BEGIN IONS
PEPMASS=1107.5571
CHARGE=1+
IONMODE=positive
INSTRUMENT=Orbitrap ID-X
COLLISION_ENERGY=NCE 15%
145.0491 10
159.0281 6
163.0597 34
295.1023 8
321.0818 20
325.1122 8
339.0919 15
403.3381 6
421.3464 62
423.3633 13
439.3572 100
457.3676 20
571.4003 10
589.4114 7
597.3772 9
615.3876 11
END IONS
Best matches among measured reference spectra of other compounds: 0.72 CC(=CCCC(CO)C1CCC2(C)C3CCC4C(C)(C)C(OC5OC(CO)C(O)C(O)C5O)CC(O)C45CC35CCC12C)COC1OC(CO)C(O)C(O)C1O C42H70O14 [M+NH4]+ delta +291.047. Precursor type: [M+H]+. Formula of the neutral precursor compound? C53H86O24. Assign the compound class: Terpene glycosides. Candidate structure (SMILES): CC1(C)CC2C3=CCC4C5(C)CCC(OC6OC(C(=O)O)C(O)C(O)C6OC6OC(CO)C(O)C(O)C6O)C(C)(CO)C5CCC4(C)C3(C)CCC2(C)C(OC2OCC(O)C(OC3OC(CO)C(O)C(O)C3O)C2O)C1O.
